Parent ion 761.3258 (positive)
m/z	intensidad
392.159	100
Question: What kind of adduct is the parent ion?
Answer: [2M+Na]+
Question: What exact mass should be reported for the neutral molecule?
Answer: 369.1689
Question: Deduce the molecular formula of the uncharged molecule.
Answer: C20H23N3O4
Question: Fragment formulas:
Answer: 392.159 C20H23N3NaO4+
Question: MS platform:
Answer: Bruker timsTOF Pro 2
Question: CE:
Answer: 20 eV
Question: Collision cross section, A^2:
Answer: 262.8
